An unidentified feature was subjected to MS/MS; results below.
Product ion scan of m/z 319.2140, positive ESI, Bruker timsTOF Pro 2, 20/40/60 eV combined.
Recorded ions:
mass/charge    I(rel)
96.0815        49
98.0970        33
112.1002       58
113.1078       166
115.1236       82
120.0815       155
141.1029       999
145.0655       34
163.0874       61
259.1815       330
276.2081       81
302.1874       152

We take [M+H]+, so the intact neutral weighs 319.2140 - 1.0073 = 318.2067 Da.
Mass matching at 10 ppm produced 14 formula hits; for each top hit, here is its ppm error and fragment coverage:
C14H27FN4O3 0.0 ppm, 63%
C15H31N2O3P -1.6 ppm, 63%
C17H26N4O2 +3.6 ppm, 100%
C10H23FN10O +8.5 ppm, 70%
The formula C17H26N4O2 best accounts for the observed fragments, at +3.6 ppm and RDBE 7.
Interpreting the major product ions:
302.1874 C17H24N3O2+, loss of ammonia (H3N)
276.2081 C16H26N3O+, loss of isocyanic acid (CHNO)
259.1815 C16H23N2O+, loss of CH4N2O
163.0874 C9H11N2O+, loss of C8H16N2O
141.1029 C7H13N2O+, loss of C10H14N2O
120.0815 C8H10N+, loss of C9H17N3O2
115.1236 C6H15N2+, loss of C11H12N2O2
113.1078 C6H13N2+, loss of C11H14N2O2
112.1002 C6H12N2+, loss of C11H15N2O2
Candidate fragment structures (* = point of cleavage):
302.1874 *C(=O)NC(CC(=O)N1CC(C)NC(C)C1)c1cccc(C)c1
276.2081 *NC(CC(=O)N1CC(C)NC(C)C1)c1cccc(C)c1
259.1815 *C(CC(=O)N1CC(C)NC(C)C1)c1cccc(C)c1
163.0874 *C(NC(N)=O)c1cccc(C)c1
The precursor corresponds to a C17H26N4O2 species with structure Cc1cccc(C(CC(=O)N2CC(C)NC(C)C2)NC(N)=O)c1.
